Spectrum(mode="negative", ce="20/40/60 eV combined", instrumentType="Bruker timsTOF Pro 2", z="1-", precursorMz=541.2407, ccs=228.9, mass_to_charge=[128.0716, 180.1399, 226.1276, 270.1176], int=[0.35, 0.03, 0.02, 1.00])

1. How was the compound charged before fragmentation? [2M-H]-
2. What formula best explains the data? C13H21NO3S
3. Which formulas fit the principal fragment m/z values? 270.1176 C13H20NO3S-, 128.0716 C6H10NO2-
4. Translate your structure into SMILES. O=C(O)C1CCCCN1C(=O)CC1CCSCC1
